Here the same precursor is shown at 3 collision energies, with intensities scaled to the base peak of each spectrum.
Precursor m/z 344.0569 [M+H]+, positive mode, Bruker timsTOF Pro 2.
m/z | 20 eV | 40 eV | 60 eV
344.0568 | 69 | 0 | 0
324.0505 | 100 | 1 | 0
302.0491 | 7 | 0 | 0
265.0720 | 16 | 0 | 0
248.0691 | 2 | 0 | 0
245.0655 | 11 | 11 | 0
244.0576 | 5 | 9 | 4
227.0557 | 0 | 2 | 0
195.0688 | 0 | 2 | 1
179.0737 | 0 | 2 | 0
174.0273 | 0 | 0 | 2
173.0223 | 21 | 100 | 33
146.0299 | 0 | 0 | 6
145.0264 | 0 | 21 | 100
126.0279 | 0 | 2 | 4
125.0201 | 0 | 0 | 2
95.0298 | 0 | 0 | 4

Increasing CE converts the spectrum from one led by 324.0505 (C15H12F2NO3S+) to one led by 145.0264 (C7H4F3+).
Fragments	324.0505 C15H12F2NO3S+; 265.0720 C14H10F3NO+; 145.0264 C7H4F3+
Formula	C15H12F3NO3S
Smiles	CS(=O)(=O)c1ccc(NC(=O)c2cccc(C(F)(F)F)c2)cc1
